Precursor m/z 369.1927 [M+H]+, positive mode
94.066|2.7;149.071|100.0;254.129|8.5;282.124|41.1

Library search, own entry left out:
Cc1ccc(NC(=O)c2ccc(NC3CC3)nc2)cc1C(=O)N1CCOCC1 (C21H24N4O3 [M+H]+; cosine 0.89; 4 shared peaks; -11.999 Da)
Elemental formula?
C20H24N4O3
Looking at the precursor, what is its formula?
C20H25N4O3+
Peak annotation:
282.124 C16H16N3O2+, 254.129 C15H16N3O+, 149.071 C8H9N2O+
In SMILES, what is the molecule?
Cc1ccc(NC(=O)c2ccc(N(C)C)nc2)cc1C(=O)N1CCOCC1
Instrument:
Bruker timsTOF Pro 2
Collision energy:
40 eV
CCS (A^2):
187.3
